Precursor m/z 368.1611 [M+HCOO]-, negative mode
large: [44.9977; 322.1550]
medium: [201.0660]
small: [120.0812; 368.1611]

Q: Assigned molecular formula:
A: C19H21N3O2
Q: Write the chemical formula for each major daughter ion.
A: 322.1550 C19H20N3O2-; 201.0660 C11H9N2O2-
Q: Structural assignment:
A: Cc1cc(C)cc(NC(=O)NC2CCN(c3ccccc3)C2=O)c1
Q: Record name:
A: 1-(3,5-DIMETHYLPHENYL)-3-(2-OXO-1-PHENYLPYRROLIDIN-3-YL)UREA
Q: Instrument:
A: Orbitrap ID-X
Q: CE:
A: 15% (normalized)
